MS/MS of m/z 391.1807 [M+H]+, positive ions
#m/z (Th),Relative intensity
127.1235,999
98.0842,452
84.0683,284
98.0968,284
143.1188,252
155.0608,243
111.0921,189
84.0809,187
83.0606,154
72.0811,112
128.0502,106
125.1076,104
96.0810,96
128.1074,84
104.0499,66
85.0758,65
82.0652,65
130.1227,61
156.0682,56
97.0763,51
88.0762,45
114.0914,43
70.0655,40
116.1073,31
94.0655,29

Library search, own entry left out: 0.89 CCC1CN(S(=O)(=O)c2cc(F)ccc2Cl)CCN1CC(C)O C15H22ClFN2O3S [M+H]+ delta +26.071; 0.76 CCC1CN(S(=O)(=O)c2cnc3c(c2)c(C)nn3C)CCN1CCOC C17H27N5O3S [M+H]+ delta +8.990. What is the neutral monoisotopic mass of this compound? 390.1726. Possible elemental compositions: C13H25F3N4O6 (+2.1 ppm), C19H26N4O3S (+2.2 ppm), C18H31ClN2O3S (-2.5 ppm), C21H24F2N2O3 (-5.3 ppm), C14H24F2N8OS (-7.1 ppm); 104 CHNOPSFCl formulas within 10 ppm. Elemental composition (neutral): C19H26N4O3S. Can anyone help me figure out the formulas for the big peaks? 127.1235 C7H15N2+, 98.0842 C5H10N2+, 84.0683 C4H8N2+. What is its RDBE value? 9. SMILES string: CCC1CN(S(=O)(=O)c2cnc(-c3ccccc3)nc2)CCN1CCOC. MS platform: Bruker timsTOF Pro 2. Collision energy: 60 eV. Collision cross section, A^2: 199.1.
